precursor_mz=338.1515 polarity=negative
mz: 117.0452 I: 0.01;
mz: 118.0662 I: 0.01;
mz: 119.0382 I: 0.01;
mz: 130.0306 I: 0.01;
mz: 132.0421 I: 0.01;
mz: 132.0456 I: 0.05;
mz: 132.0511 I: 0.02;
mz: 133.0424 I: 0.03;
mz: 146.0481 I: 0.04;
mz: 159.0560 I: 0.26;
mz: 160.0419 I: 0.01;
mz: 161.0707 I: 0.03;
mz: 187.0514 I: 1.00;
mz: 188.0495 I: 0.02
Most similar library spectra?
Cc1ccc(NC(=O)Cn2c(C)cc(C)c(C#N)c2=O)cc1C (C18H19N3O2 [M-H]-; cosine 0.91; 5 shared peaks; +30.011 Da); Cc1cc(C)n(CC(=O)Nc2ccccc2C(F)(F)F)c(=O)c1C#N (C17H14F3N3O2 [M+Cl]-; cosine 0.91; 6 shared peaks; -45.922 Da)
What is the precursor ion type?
[M-H]-
Best-fit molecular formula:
C19H21N3O3
Q: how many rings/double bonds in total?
11
Please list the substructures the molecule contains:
amide, nitrile, benzene ring, pyridine
Proposed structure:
Cc1cc(C)n(CC(=O)Nc2ccccc2OCCC)c(=O)c1C#N
MS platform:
Bruker timsTOF Pro 2
CE:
stepped 20/40/60 eV
CCS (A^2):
177.9
